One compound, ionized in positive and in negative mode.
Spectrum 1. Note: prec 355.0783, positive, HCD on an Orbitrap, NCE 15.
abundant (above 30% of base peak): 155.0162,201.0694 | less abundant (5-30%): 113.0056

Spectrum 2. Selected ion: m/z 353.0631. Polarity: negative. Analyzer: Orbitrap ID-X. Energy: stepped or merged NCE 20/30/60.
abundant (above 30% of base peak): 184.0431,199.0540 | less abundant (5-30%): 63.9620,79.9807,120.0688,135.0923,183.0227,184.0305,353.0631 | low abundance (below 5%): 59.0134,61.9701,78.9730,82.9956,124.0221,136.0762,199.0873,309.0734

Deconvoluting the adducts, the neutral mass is 354.0710 from 355.0783 as [M+H]+, 354.0704 from 353.0631 as [M-H]-.
Question: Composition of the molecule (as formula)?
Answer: C15H18N2O4S2
Question: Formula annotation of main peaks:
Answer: from the [M-H]- precursor, 199.0540 C8H11N2O2S-; 184.0431 C8H10NO2S-; 184.0305 C7H8N2O2S-; 79.9807 H2NO2S-; 63.9620 O2S-
Question: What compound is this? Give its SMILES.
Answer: CN(C)c1cccc(S(=O)(=O)NC(CC(=O)O)c2cccs2)c1
Question: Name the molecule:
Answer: 3-[3-(dimethylamino)benzenesulfonamido]-3-(thiophen-2-yl)propanoic acid
